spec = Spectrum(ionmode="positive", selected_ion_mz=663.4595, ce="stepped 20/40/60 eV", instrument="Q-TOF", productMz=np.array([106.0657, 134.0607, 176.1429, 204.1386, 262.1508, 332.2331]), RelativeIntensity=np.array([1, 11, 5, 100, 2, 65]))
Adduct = [2M+H]+
Neutral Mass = 331.2260
Formula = C19H29N3O2
Fragments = 332.2331 C19H30N3O2+; 204.1386 C13H18NO+; 134.0607 C8H8NO+
Rdbe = 7
Groups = amide, lactam, aniline nitrogen, benzene ring
Smiles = Cc1c(NC(C)C(C)C)cccc1C(=O)NC1CCC(=O)N(C)C1
Name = 2-methyl-N-(1-methyl-6-oxopiperidin-3-yl)-3-[(3-methylbutan-2-yl)amino]benzamide
